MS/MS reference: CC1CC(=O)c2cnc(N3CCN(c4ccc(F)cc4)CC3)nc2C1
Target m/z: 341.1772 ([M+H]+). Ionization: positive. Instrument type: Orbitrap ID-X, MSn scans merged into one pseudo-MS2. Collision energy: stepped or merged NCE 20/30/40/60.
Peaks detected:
| Mass | intensity | ion |
| ----- | ----- | ----- |
| 69.0335 | 4 | C4H5O+ |
| 94.0287 | 3 |  |
| 107.0603 | 3 | C6H7N2+ |
| 134.0712 | 10 | C7H8N3+ |
| 135.0553 | 3 | C7H7N2O+ |
| 136.0552 | 2 | C8H7FN+ |
| 138.0712 | 6 | C8H9FN+ |
| 162.0662 | 16 | C8H8N3O+ |
| 204.1132 | 100 | C11H14N3O+ |
| 230.1290 | 5 | C13H16N3O+ |
| 341.1767 | 31 | C19H22FN4O+ |
